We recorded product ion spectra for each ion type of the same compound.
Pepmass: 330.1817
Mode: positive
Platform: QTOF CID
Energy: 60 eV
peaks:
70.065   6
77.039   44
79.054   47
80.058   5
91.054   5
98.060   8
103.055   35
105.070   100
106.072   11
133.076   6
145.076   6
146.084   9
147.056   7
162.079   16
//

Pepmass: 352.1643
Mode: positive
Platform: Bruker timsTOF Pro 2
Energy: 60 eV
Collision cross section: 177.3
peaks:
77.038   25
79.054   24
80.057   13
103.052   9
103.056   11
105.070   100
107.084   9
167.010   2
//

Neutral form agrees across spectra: 329.1744 from 330.1817 as [M+H]+, 329.1751 from 352.1643 as [M+Na]+.
{"formula": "C18H23N3O3", "fragments": "from the [M+Na]+ precursor, 105.070 C8H9+, 103.056 C8H7+, 79.054 C6H7+, 77.038 C6H5+", "smiles": "CCC(=O)N1CCC(c2nc(Cc3cc(C)ccc3OC)no2)C1"}
